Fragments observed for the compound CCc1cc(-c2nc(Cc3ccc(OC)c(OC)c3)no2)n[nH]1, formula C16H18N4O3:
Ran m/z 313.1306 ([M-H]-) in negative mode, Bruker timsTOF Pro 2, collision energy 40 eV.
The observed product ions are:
Dominant at m/z 255.0889 [C13H11N4O2-] / 121.0285 [C7H5O2-] / 163.0628 [C7H7N4O-] / 283.0834 [C14H11N4O3-] / 120.0567 / 136.0521 / 95.0618 [C5H7N2-].
Intermediate at m/z 175.0513 [C9H7N2O2-] / 161.0354 / 133.0404 / 177.0782 [C8H9N4O-] / 105.0333 [C7H5O-] / 173.0349 [C9H5N2O2-] / 162.0559 / 191.0833 [C10H11N2O2-] / 134.0365 [C6H4N3O-] / 226.0973 / 240.0780 [C13H10N3O2-] / 212.0846 / 118.0284.
Collision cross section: 184.0
